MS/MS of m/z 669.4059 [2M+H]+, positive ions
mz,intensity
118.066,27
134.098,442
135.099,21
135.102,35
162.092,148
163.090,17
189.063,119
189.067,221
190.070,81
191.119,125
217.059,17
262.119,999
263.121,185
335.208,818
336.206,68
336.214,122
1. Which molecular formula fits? C17H26N4O3
2. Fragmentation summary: 335.208 C17H27N4O3+; 262.119 C13H16N3O3+; 134.098 C9H12N+
3. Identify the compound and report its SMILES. O=C(CNC(C(=O)N(C)C)c1ccccc1)NC(=O)NCC(C)C
4. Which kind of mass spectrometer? Bruker timsTOF Pro 2
5. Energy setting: 20/40/60 eV combined
